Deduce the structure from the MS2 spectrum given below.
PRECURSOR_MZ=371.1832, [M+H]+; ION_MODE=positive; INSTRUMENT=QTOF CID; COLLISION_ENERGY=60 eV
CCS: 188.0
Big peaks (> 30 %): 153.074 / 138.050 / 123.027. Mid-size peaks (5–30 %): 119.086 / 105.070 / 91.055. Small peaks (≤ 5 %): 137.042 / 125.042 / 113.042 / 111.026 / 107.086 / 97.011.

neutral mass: 370.1749
precursor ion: C18H31N2O2S2+
fragments: 153.074 C9H13S+, 138.050 C8H10S+, 125.042 C7H9S+, 123.027 C7H7S+, 119.086 C9H11+, 107.086 C8H11+, 105.070 C8H9+, 91.055 C7H7+
formula: C18H30N2O2S2
rdbe: 5
groups: tertiary amine, piperidine, thiophene
smiles: CC(C)(C)c1ccc(CN2CCC(N3CCS(=O)(=O)CC3)CC2)s1
